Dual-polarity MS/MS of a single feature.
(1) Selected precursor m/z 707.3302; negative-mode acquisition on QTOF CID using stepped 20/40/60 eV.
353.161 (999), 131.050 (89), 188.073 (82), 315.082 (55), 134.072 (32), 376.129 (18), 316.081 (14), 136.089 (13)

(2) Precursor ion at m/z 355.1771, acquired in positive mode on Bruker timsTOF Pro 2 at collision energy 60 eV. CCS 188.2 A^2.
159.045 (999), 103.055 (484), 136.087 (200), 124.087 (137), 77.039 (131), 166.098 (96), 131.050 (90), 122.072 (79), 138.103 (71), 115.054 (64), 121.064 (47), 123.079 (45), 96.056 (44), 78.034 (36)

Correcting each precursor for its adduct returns 354.1687 from 707.3302 as [2M-H]-; 354.1698 from 355.1771 as [M+H]+.
- Write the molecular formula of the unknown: C19H22N4O3
- What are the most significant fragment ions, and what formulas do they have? from the [2M-H]- precursor, 353.161 C19H21N4O3-; 188.073 C11H10NO2-; 134.072 C7H8N3-; 131.050 C9H7O-
- Please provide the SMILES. Cc1n[nH]c(C2CCOC2CN(C)C(=O)c2oc3ccccc3c2C)n1
